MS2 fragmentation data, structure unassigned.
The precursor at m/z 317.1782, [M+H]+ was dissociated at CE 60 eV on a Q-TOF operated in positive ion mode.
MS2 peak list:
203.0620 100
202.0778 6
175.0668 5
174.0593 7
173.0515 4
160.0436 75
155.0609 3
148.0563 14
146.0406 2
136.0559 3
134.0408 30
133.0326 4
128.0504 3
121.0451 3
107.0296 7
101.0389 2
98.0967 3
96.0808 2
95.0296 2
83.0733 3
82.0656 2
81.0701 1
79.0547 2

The [M+H]+ assignment implies a neutral mass of 317.1782 - 1.0073 = 316.1709 Da.
Entry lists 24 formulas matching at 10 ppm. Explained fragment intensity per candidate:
C17H21FN4O +3.1 ppm, 100%
C10H18F2N10 +8.0 ppm, 59%
C12H24N6O2S +8.8 ppm, 47%
Fragment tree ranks C17H21FN4O first (+3.1 ppm, RDBE 9).
Product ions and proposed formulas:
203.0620 C11H8FN2O+, loss of C6H14N2
202.0778 C11H9FN3+, loss of C6H13NO
175.0668 C10H8FN2+, loss of C7H14N2O
174.0593 C10H7FN2+, loss of C7H15N2O
173.0515 C10H6FN2+, loss of C7H16N2O
160.0436 C9H5FN2+, loss of C8H17N2O
98.0967 C6H12N+, loss of C11H10FN3O
Product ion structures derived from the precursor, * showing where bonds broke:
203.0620 *C(=O)c1cc(C)n(-c2ccc(F)cc2)n1
175.0668 *c1cc(C)n(-c2ccc(F)cc2)n1
174.0593 *c1cc(C)n(-c2ccc(F)cc2)n1
173.0515 *c1cc(C)n(-c2ccc(F)cc2)n1
Compound: Cc1cc(C(=O)NC2CCNC2(C)C)nn1-c1ccc(F)cc1; Formula: C17H21FN4O
